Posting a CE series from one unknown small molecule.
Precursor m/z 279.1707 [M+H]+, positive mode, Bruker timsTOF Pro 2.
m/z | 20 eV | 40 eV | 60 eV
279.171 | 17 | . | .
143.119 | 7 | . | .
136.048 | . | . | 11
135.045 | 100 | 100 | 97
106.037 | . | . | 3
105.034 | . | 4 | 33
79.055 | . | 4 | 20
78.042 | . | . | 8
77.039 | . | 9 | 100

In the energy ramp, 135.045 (C8H7O2+) starts as the base peak and 77.039 (C6H5+) ends as it.
{"formula": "C15H22N2O3", "smiles": "COCCN1CCN(Cc2ccc3c(c2)OCO3)CC1"}
